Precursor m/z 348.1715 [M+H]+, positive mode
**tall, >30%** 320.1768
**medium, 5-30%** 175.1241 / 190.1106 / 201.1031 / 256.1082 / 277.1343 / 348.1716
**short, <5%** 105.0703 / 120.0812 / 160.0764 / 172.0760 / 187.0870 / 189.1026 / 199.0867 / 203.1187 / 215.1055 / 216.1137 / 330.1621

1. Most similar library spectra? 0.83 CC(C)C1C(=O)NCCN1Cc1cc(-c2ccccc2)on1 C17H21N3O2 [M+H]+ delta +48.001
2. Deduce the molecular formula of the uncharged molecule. C21H21N3O2
3. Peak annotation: 320.1768 C20H22N3O+; 256.1082 C14H14N3O2+; 201.1031 C12H13N2O+; 190.1106 C11H14N2O+; 175.1241 C11H15N2+
4. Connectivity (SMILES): Cc1ccccc1C1C(=O)NCCN1Cc1cc(-c2ccccc2)on1
5. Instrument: Bruker timsTOF Pro 2
6. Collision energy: 20 eV
7. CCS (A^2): 188.2
